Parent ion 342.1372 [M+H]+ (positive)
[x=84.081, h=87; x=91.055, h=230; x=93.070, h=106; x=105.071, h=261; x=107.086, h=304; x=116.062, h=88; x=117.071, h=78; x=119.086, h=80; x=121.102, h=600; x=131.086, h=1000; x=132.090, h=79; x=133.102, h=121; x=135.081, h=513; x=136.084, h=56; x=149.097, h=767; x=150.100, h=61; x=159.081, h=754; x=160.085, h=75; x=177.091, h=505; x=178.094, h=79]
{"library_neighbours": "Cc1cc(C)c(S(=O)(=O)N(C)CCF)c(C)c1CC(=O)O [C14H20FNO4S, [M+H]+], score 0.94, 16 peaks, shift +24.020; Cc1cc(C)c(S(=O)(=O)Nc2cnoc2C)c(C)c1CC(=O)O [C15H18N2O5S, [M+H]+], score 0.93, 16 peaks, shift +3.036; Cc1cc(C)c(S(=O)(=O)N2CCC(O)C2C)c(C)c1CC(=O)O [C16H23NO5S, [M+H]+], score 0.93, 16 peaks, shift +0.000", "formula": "C16H23NO5S", "fragments": "177.091 C11H13O2+; 159.081 C11H11O+; 149.097 C10H13O+; 135.081 C9H11O+; 133.102 C10H13+; 131.086 C10H11+; 121.102 C9H13+; 91.055 C7H7+", "smiles": "Cc1cc(C)c(S(=O)(=O)N(C)C2CCOC2)c(C)c1CC(=O)O", "name": "2-{2,4,6-trimethyl-3-[methyl(oxolan-3-yl)sulfamoyl]phenyl}acetic acid", "instrument": "Bruker timsTOF Pro 2", "collision_energy": "40 eV", "ccs": "170.2"}
